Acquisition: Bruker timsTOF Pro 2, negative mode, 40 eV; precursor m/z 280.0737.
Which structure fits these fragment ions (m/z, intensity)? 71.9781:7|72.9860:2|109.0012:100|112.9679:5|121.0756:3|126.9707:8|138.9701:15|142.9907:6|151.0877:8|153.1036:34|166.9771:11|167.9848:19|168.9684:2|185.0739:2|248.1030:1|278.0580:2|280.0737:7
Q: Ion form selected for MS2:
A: [M-H]-
Q: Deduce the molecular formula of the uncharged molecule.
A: C10H14F3N3OS
Q: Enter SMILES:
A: CC1(CO)CCCC1Nc1nnc(C(F)(F)F)s1
